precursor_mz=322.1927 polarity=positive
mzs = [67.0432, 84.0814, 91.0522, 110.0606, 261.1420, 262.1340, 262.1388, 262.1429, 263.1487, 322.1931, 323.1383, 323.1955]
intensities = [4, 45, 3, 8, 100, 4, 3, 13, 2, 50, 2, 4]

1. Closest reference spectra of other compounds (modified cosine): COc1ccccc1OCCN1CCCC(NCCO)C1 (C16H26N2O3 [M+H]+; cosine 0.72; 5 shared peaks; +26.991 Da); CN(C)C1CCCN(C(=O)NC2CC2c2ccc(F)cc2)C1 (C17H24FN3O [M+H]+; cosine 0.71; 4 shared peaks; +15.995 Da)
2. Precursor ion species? [M+H]+
3. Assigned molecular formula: C17H24FN3O2
4. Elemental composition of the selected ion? C17H25FN3O2+
5. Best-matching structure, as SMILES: C1CCC(C)C1NC(=O)NCCNC(=O)Cc1ccc(F)cc1
6. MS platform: Bruker timsTOF Pro 2
7. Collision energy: 20 eV
8. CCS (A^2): 180.8
